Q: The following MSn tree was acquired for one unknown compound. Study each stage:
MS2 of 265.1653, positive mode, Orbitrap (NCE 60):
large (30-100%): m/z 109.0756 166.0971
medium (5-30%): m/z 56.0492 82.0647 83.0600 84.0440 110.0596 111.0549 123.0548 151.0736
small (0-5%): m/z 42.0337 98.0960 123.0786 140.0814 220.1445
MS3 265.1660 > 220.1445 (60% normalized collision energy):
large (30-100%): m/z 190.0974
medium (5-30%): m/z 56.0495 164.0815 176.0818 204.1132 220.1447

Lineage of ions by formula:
C13H21N4O2+ -(CH3NO)-> C12H18N3O+
1. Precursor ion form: [M+H]+
2. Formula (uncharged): C13H20N4O2
3. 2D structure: CCCC1C(=O)NCCN1c1nc(C)cc(OC)n1
4. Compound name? 4-(4-methoxy-6-methylpyrimidin-2-yl)-3-propylpiperazin-2-one
